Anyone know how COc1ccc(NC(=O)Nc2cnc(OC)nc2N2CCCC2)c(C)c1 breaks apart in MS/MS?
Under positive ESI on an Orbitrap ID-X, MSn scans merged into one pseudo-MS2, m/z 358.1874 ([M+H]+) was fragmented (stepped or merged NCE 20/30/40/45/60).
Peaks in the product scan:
LARGE: 221.1033
MEDIUM: 81.0083, 150.0298, 164.0820, 167.0564, 179.0564, 195.1240, 358.1869
